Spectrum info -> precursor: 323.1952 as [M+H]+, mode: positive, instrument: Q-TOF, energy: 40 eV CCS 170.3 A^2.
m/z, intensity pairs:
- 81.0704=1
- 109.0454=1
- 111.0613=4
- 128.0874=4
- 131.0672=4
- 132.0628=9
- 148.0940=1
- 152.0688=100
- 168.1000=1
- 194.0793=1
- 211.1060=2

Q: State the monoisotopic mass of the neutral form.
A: 322.1868
Q: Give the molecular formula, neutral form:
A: C15H25F3N2O2
Q: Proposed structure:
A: COCCC1(CNC(=O)N2CCC(C(F)(F)F)C2(C)C)CC1
